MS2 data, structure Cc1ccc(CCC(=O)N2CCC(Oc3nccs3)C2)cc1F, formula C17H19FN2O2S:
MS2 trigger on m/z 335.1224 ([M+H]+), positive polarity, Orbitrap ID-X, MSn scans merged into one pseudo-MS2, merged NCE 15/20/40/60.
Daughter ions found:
70.0648	100	C4H8N+
102.0005	4	C3H4NOS+
123.0602	11	C8H8F+
137.0758	2	C9H10F+
234.1289	22	C14H17FNO+
335.1220	9	C17H20FN2O2S+
